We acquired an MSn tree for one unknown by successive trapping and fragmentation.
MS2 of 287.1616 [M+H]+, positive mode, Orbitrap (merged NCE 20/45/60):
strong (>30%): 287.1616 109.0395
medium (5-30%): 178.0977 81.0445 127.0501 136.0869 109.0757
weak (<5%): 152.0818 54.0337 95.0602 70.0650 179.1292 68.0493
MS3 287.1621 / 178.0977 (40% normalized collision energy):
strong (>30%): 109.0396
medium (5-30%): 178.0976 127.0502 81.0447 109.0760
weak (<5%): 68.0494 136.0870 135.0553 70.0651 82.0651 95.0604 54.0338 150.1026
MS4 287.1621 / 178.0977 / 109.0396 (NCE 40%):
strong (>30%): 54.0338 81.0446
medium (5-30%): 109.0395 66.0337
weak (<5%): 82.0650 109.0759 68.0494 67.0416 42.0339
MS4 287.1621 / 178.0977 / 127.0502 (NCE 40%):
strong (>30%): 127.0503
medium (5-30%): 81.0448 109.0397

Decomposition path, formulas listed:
C14H19N6O+, minus C5H7N3 gives C9H12N3O+, minus C4H7N gives C5H5N2O+
FORMULA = C14H18N6O
SMILES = c1ncc(C(=O)N2CCN(c3ccnc(C)n3)CC2)n1C
